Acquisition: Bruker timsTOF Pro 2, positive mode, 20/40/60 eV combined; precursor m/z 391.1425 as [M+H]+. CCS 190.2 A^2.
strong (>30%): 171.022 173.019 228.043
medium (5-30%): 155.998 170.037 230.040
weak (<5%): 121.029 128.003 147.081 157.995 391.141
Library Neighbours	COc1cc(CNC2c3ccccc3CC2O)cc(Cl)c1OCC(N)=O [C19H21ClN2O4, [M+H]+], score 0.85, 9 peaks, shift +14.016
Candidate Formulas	C20H23ClN2O4 (+1.5 ppm), C14H27FO9S (-1.9 ppm), C14H15F5N8 (+3.2 ppm), C15H29ClF2N2OS2 (-6.6 ppm), C15H19N8O3P (+8.8 ppm); 141 CHNOPSFCl formulas within 10 ppm
Formula	C20H23ClN2O4
Smiles	COc1cc(CNCC2CCOc3ccccc32)cc(Cl)c1OCC(N)=O
